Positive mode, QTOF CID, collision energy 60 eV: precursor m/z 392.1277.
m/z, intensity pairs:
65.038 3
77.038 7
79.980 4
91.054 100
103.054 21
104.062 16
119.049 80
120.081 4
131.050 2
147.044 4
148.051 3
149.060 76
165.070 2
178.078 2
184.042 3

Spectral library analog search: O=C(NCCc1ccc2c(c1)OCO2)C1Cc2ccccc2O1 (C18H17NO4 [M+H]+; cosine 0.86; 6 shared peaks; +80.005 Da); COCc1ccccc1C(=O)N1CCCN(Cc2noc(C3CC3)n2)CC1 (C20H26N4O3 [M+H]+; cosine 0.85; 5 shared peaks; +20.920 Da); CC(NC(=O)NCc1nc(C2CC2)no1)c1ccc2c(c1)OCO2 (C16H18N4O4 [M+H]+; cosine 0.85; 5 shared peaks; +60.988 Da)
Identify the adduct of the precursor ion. [M+H]+
Candidate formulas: C18H21N3O5S (+0.6 ppm), C21H18ClN5O (+1.1 ppm), C14H24ClF2NO7 (-1.3 ppm), C15H22FN3O6S (-2.3 ppm), C9H24Cl2N9O2P (+9.4 ppm); 135 CHNOPSFCl formulas within 10 ppm
From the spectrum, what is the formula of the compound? C18H21N3O5S
Telltale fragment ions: 91.054 = benzyl/tropylium; 77.038 = phenyl
Anyone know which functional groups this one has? sulfonamide; urea; benzene ring
What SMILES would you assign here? CC(NC(=O)NCCc1ccc2c(c1)OCO2)c1cccc(S(N)(=O)=O)c1
Identified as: 3-[2-(1,3-dioxaindan-5-yl)ethyl]-1-[1-(3-sulfamoylphenyl)ethyl]urea
